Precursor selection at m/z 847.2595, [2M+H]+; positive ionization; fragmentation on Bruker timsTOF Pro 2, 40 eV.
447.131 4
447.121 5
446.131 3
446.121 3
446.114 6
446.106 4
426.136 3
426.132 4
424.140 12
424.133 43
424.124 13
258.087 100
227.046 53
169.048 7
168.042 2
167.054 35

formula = C22H21N3O4S
fragments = 258.087 C13H12N3O3+; 227.046 C12H7N2O3+
smiles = CC(c1ccc(S(C)=O)cc1)N(C)C(=O)Cn1cnc2c(oc3ccccc32)c1=O
